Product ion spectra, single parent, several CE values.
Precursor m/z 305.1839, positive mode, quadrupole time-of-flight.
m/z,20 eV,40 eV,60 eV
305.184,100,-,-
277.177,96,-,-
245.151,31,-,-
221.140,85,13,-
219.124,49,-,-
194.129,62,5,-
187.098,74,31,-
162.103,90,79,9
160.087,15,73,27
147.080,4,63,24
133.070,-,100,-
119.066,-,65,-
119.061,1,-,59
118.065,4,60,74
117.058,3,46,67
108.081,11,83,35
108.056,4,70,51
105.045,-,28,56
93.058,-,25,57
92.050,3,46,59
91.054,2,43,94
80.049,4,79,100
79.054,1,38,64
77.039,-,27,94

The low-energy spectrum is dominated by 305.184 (C13H21N8O+), the high-energy spectrum by 80.049 (C5H6N+).
{"adduct": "[M+H]+", "formula": "C13H20N8O", "smiles": "COCc1n[nH]c(C2CN(c3nnnn3C)CC2C2CC2)n1"}
